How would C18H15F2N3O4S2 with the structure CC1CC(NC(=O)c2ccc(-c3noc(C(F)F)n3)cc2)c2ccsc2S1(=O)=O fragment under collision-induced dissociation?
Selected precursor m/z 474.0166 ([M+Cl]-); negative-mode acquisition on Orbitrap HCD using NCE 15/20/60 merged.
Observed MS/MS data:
{"moz": [438.0402, 119.0057, 107.9909, 116.0375, 82.9956, 224.0280, 105.0010, 146.9574], "ab": [100, 70, 21, 13, 13, 12, 9, 6]}
